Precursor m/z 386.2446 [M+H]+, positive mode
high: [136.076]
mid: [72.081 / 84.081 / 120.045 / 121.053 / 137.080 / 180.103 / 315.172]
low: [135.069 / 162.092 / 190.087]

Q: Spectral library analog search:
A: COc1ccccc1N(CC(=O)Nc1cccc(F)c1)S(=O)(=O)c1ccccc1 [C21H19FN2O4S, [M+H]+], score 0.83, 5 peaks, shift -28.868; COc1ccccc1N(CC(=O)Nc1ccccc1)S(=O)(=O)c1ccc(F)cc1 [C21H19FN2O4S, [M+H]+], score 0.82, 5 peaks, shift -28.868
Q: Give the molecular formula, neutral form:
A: C22H31N3O3
Q: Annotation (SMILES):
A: COc1ccccc1N1CC(C(=O)N2CCC(C)(N3CCCC3)CC2)CC1=O
Q: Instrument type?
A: Bruker timsTOF Pro 2
Q: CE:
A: 40 eV
Q: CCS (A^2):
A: 185.5
